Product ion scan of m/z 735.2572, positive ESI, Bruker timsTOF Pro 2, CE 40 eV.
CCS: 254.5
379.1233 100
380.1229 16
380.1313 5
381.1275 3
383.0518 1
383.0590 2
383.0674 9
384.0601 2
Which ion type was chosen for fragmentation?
[2M+Na]+
Which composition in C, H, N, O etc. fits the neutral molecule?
C20H18F2N2O2
